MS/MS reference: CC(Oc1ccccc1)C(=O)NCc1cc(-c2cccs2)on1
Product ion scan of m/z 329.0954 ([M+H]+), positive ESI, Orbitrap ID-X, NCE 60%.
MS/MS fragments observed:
- Tall (>30%): 56.0493 [C3H6N+]; 93.0695 [C7H9+]; 95.0488 [C6H7O+]; 121.0645 [C8H9O+]
- Medium (5-30%): 77.0383 [C6H5+]; 91.0539 [C7H7+]; 103.0539 [C8H7+]; 105.0444 [C6H5N2+]; 110.9896; 136.0213 [C7H6NS+]
- Short (<5%): 51.0228; 53.0384; 109.0103; 111.0260
